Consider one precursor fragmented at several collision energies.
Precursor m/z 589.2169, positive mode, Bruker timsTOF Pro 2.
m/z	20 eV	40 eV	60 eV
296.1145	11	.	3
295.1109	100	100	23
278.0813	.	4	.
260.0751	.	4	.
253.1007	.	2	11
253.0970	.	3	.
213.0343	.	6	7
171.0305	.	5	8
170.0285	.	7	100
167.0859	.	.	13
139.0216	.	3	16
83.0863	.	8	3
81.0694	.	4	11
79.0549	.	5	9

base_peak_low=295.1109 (C14H19N2O3S+); base_peak_high=170.0285 (C7H8NO2S+)
Name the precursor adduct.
[2M+H]+
Exercise: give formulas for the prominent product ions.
295.1109 C14H19N2O3S+, 253.1007 C12H17N2O2S+, 170.0285 C7H8NO2S+, 139.0216 C7H7OS+, 81.0694 C6H9+
Which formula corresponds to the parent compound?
C14H18N2O3S
Proposed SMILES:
NS(=O)(=O)c1cccc(CNC(=O)CC2C=CCC2)c1
